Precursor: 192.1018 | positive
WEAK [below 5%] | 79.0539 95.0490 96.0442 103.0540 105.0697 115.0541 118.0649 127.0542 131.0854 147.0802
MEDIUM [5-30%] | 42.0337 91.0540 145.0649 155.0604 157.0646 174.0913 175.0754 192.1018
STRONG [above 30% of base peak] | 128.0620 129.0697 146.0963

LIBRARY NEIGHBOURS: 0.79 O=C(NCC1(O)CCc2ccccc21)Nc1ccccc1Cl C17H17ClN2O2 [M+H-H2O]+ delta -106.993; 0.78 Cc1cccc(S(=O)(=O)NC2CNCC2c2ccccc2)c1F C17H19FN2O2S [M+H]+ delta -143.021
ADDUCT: [M+H]+
FORMULA: C11H13NO2
FRAGMENTS: 175.0754 C11H11O2+; 146.0963 C10H12N+; 129.0697 C10H9+; 128.0620 C10H8+; 42.0337 C2H4N+
DIAGNOSTIC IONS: 91.0540 = benzyl/tropylium
SMILES: NC1(C(=O)O)CC(c2ccccc2)C1
INSTRUMENT: Orbitrap ID-X
COLLISION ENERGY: NCE 15/20/60 merged
